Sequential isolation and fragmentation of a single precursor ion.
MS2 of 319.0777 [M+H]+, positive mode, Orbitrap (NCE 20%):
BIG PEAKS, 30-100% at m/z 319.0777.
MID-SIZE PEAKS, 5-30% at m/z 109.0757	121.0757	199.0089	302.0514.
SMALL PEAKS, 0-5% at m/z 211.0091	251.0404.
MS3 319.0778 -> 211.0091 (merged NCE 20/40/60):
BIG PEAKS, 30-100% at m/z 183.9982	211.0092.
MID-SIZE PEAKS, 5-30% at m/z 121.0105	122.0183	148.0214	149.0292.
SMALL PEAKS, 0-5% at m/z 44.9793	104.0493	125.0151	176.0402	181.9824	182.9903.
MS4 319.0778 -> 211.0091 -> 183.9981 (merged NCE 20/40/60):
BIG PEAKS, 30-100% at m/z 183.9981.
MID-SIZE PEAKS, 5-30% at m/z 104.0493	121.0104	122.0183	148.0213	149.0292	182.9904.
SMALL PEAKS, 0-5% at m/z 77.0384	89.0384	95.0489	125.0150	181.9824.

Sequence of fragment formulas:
C15H16ClN4S+ -(C6H8N2)-> C9H8ClN2S+ -(CHN)-> C8H7ClNS+
Neutral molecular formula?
C15H15ClN4S
Report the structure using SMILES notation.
Cc1ccc(Cl)c2sc(N3CC(Cn4ccnc4)C3)nc12
